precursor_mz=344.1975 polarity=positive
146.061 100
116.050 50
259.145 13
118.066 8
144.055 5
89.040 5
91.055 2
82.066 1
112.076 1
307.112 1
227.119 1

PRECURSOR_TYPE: [M+H]+
Which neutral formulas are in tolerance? C12H25N9OS (-0.2 ppm), C19H25N3O3 (+1.8 ppm), C16H32ClF2NS (-2.9 ppm), C11H30ClN7OS (-5.5 ppm), C13H30ClN3O5 (+8.2 ppm); 40 CHNOPSFCl formulas within 10 ppm
So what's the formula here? C19H25N3O3
Annotated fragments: 259.145 C15H19N2O2+, 146.061 C9H8NO+, 118.066 C8H8N+, 116.050 C8H6N+, 89.040 C7H5+
Notable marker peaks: 91.055 = benzyl/tropylium
Unsaturation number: 9
Substructures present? amide, alcohol, methoxy, tertiary amine, nitrile, benzene ring, piperidine
Candidate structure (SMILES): COc1ccc(C#N)cc1CN1CCC(C(O)C(=O)NC2CC2)CC1
Molecule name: 2-{1-[(5-cyano-2-methoxyphenyl)methyl]piperidin-4-yl}-N-cyclopropyl-2-hydroxyacetamide
Instrument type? Bruker timsTOF Pro 2
Which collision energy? 40 eV
CCS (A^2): 182.8
